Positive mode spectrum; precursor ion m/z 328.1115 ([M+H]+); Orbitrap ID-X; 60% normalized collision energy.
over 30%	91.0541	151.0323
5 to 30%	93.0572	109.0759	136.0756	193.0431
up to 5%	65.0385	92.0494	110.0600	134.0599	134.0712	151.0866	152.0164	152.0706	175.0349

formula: C17H17N3O2S
smiles: CC(=O)Nc1cccc(NC(=S)NC(=O)Cc2ccccc2)c1
